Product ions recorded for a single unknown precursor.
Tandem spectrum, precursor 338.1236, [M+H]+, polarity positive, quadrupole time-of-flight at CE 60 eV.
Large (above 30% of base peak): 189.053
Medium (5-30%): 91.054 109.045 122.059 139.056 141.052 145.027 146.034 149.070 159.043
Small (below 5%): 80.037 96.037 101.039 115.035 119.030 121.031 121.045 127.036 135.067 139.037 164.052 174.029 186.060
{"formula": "C15H14F3N5O", "smiles": "COc1ccc(CNc2ccc3nc(C)nn3n2)c(C(F)(F)F)c1"}
